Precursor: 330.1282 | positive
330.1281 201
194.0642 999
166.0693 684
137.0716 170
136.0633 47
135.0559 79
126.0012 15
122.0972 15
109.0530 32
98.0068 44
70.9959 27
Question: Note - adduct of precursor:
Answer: [M+H]+
Question: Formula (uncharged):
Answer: C17H19N3O2S
Question: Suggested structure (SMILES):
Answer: Cc1nc(C2CCCC2)sc1C(=O)N1CCOc2ccncc21
Question: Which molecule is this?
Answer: 2-cyclopentyl-4-methyl-5-{2H,3H,4H-pyrido[4,3-b][1,4]oxazine-4-carbonyl}-1,3-thiazole
Question: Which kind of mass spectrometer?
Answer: Bruker timsTOF Pro 2
Question: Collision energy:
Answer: 40 eV
